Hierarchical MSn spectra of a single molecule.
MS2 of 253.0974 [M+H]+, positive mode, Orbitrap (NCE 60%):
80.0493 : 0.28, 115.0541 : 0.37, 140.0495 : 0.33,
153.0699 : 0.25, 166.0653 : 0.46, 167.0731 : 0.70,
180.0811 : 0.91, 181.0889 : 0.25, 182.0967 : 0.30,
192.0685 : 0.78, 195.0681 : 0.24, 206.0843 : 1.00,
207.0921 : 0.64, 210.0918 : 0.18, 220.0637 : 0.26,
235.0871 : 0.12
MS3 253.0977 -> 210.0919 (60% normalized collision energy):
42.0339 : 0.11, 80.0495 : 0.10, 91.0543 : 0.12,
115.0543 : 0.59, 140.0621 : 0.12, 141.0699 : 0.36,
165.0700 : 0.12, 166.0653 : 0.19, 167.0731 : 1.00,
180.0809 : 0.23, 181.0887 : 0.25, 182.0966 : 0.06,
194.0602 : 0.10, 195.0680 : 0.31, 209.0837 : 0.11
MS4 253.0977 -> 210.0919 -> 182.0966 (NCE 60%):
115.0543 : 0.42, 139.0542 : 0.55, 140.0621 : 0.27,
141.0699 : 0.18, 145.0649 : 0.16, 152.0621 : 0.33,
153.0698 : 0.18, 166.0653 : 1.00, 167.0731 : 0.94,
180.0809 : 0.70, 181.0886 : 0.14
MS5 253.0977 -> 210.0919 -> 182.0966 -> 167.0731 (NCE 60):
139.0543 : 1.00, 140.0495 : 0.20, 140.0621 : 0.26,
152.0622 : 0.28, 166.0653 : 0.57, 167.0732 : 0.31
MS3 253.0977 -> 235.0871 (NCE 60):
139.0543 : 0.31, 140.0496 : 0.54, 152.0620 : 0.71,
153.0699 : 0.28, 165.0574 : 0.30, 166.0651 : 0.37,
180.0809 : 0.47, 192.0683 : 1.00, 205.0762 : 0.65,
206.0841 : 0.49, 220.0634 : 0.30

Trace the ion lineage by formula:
C15H13N2O2+ -(CHNO)-> C14H12NO+ -(CO)-> C13H12N+ -(CH3)-> C12H9N+
C15H13N2O2+ -(H2O)-> C15H11N2O+
{"formula": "C15H12N2O2", "smiles": "Cn1cccc1C=C1C(=O)NC(=O)c2ccccc21"}
